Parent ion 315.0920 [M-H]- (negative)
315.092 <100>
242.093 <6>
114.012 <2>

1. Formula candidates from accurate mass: C15H16N4O2S (-0.4 ppm), C7H18ClFN8OS (-1.3 ppm), C9H19Cl2FN6O (+3.6 ppm), C8H19ClFN6O2P (+4.1 ppm); 29 CHNOPSFCl formulas within 5 ppm
2. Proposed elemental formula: C15H16N4O2S
3. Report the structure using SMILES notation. Cc1nnc(NC(=O)C2CC(=O)N(Cc3ccccc3)C2)s1
4. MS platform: Orbitrap ID-X
5. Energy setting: 20% (normalized)
